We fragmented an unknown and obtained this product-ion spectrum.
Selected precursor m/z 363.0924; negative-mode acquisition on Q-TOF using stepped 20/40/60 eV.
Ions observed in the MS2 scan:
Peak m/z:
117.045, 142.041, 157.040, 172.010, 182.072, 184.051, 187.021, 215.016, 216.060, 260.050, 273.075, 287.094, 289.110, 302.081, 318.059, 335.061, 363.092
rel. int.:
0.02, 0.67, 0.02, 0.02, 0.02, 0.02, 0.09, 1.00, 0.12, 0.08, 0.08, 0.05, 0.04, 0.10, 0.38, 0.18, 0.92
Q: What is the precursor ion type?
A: [M-H]-
Q: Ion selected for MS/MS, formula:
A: C19H15N4O2S-
Q: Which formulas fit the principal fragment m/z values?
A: 289.110 C17H13N4O-, 287.094 C17H11N4O-
Q: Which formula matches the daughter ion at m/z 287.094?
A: C17H11N4O-
Q: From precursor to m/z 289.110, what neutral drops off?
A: C2H2OS
Q: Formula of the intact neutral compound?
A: C19H16N4O2S
Q: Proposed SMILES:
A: O=c1nc2c3ccccc3nc(CSCCO)n2nc1-c1ccccc1
